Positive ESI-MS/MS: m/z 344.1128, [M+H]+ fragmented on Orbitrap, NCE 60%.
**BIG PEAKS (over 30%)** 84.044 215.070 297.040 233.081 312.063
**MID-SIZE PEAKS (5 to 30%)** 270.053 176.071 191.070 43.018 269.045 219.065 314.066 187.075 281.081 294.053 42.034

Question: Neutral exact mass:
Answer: 343.1056
Question: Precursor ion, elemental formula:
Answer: C18H18NO6+
Question: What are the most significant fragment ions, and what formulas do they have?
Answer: 297.040 C16H9O6+, 215.070 C13H11O3+, 84.044 C4H6NO+
Question: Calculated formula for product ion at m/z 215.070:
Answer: C13H11O3+
Question: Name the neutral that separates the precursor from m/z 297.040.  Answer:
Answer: C2H9N
Question: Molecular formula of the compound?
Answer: C18H17NO6
Question: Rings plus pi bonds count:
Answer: 11
Question: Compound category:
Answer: Benzenoids > Benzene and substituted derivatives
Question: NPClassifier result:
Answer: Polyketides > Aromatic polyketides
Question: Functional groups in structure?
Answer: ketone; phenol; benzene ring
Question: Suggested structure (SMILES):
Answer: CC(=O)c1c(O)c(C)c(O)c2c1OC1=CC(=O)C(=C(C)N)C(=O)C12C
Question: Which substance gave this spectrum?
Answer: Usenamine A
Question: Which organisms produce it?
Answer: Dolichousnea longissima
